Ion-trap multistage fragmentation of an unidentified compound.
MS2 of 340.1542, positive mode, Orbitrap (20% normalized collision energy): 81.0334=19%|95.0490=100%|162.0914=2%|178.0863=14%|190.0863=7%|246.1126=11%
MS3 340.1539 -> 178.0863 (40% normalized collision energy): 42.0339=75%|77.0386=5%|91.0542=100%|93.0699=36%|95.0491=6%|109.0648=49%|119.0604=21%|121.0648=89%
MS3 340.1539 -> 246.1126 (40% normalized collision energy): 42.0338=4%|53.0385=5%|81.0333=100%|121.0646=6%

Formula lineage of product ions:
C20H22NO4+ -(C10H10O2)-> C10H12NO2+
C20H22NO4+ -(C6H6O)-> C14H16NO3+
1. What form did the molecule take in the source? [M+H]+
2. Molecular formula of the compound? C20H21NO4
3. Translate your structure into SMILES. Cc1cccc(OCC(=O)N(Cc2ccco2)Cc2ccc(C)o2)c1
